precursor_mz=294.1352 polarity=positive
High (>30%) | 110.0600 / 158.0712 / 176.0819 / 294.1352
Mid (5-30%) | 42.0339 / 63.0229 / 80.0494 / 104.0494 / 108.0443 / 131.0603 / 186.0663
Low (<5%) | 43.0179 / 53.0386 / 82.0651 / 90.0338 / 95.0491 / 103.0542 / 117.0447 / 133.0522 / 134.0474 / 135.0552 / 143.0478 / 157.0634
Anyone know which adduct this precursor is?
[M+H]+
Anyone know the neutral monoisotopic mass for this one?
293.1277
Identify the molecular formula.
C16H15N5O
What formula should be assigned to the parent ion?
C16H16N5O+
Enter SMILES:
Cc1cc(NC(=O)c2cncc(-c3cnn(C)c3)c2)ccn1
Instrument:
Orbitrap ID-X, MSn scans merged into one pseudo-MS2
Which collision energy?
merged NCE 20/40/45/60
